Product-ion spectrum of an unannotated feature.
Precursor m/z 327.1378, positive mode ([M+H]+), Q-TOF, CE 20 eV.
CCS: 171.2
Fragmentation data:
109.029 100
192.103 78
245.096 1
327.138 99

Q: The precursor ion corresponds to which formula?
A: C15H23N2O4S+
Q: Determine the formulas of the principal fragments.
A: 192.103 C11H14NO2+, 109.029 C6H5O2+
Q: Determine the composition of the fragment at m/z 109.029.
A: C6H5O2+
Q: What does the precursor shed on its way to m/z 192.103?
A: C4H9NO2S
Q: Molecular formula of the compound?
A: C15H22N2O4S
Q: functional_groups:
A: amide, sulfone, tertiary amine, piperidine, furan
Q: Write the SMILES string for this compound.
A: O=S1(=O)CCN(C2CCN(C(=O)c3ccoc3C)CC2)CC1
